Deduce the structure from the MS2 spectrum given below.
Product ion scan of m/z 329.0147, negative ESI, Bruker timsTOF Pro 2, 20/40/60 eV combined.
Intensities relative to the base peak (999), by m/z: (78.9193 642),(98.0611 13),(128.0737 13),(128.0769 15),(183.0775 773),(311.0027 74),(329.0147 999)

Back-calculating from [M-H]-, 329.0147 + 1.0073 yields a neutral mass of 330.0220 Da.
Allowing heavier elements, C12H15BrN2O4 fits at +1.4 ppm (RDBE 6).
Given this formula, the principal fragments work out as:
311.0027 C12H12BrN2O3-, loss of water (H2O)
183.0775 C8H11N2O3-, loss of C4H3BrO
78.9193 Br-, loss of C12H14N2O4; bromide
Fragment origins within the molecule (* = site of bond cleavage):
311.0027 *CCC(CC*)(CNC(=O)c1ccc(Br)o1)C(N)=O
183.0775 *C(=O)NCC1(C(N)=O)CCOCC1
Spectrum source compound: NC(=O)C1(CNC(=O)c2ccc(Br)o2)CCOCC1, C12H15BrN2O4.
Alternative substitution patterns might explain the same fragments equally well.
